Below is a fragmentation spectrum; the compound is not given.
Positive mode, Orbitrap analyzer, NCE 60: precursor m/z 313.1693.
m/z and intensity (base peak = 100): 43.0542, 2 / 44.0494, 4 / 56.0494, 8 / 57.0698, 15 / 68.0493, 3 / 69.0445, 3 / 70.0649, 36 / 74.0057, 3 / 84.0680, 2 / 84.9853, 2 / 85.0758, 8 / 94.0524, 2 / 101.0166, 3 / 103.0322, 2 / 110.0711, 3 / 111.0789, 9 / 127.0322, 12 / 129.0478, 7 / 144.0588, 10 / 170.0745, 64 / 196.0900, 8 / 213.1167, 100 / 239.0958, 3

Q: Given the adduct [M+H]+, what is the neutral mass? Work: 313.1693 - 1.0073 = 312.1620 Da.
Formula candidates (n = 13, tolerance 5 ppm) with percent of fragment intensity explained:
C14H24N4O2S +0.1 ppm, 100%
C14H30ClO3P -0.3 ppm, 39%
C9H25ClN8S +2.8 ppm, 38%
C11H22F2N4O4 +3.6 ppm, 86%
C11H25FN4O3S -3.6 ppm, 37%
m/z 84.9853 -> C2HN2S+ (from C14H24N4O2S); no match within C11H22F2N4O4.
In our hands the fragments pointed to C14H24N4O2S: +0.1 ppm, RDBE 5.
So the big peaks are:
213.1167 C9H17N4S+, loss of a Boc group, as isobutene + CO2 (C5H8O2)
196.0900 C9H14N3S+, loss of C5H11NO2
170.0745 C7H12N3S+, loss of C7H13NO2
144.0588 C5H10N3S+, loss of C9H15NO2
127.0322 C5H7N2S+, loss of C9H18N2O2
70.0649 C4H8N+, loss of C10H17N3O2S
57.0698 C4H9+, loss of C10H16N4O2S; butyl cation
Give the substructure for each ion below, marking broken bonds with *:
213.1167 *N1CCN(c2nnc(C(C)C)s2)CC1
196.0900 *CCN(CC*)c1nnc(C(C)C)s1
144.0588 *N(*)c1nnc(C(C)C)s1
127.0322 *c1nnc(C(C)C)s1
Confirmed: C(C)(C)c1nnc(N2CCN(C(=O)OC(C)(C)C)CC2)s1 (C14H24N4O2S).
